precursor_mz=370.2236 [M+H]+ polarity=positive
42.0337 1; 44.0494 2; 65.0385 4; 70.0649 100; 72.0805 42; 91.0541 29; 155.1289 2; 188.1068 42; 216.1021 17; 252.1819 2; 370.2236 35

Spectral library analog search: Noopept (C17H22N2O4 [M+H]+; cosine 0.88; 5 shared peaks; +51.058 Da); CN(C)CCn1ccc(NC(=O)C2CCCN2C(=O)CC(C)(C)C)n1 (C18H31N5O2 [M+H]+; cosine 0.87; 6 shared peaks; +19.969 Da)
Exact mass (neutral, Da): 369.2165
Formula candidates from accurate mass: C20H27N5O2 (-0.4 ppm), C11H29FN9O2P (-0.7 ppm), C15H28ClN9 (+1.9 ppm); 16 CHNOPSFCl formulas within 5 ppm
Deduce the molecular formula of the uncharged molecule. C20H27N5O2
Calculated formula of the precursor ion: C20H28N5O2+
Diagnostic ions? 91.0541 = benzyl/tropylium; 70.0649 = pyrrolinium (proline/pyrrolidine immonium)
Deduced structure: CN(C)CCn1ccc(NC(=O)C2CCCN2C(=O)Cc2ccccc2)n1
Which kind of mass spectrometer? Orbitrap ID-X, MSn scans merged into one pseudo-MS2
Energy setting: NCE 20/30/40/60 merged
